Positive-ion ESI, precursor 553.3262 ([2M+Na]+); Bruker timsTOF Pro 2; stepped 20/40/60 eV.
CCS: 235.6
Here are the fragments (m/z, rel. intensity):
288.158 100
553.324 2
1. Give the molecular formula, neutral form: C15H23NO3
2. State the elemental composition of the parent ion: C30H46N2NaO6+
3. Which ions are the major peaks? 288.158 C15H23NNaO3+
